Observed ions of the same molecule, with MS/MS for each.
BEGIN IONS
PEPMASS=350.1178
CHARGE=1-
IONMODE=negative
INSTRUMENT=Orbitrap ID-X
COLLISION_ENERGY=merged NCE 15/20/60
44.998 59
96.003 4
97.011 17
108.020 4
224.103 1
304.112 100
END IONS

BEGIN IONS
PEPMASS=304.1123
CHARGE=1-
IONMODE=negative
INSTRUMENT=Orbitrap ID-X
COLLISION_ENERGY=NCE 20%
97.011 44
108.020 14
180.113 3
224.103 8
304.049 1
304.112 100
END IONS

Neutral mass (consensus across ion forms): 305.1196 from 350.1178 as [M+HCOO]-; 305.1196 from 304.1123 as [M-H]-
1. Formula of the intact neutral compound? C15H19N3O2S
2. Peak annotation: from the [M+HCOO]- precursor, 304.112 C15H18N3O2S-; 108.020 C4H2N3O-; 97.011 C5H5S-; 96.003 C5H4S-
3. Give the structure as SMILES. O=C(Cc1cccs1)Nc1cnn(CC2CCOCC2)c1
